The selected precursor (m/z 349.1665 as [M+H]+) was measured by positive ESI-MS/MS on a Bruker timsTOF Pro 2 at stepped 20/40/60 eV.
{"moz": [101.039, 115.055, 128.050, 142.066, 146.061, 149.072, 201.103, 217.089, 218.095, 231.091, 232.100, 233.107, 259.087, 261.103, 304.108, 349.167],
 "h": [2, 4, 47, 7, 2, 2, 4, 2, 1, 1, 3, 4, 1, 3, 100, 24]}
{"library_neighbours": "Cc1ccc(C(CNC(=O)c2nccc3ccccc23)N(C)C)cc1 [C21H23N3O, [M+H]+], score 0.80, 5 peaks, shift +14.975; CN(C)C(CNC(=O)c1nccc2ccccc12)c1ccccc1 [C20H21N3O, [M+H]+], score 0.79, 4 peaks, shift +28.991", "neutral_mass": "348.1586", "formula": "C20H20N4O2", "precursor_ion": "C20H21N4O2+", "name": "N-{5-carbamoyl-2-[(dimethylamino)methyl]phenyl}isoquinoline-1-carboxamide", "smiles": "O=C(Nc1cc(C(N)=O)ccc1CN(C)C)c1nccc2ccccc12"}
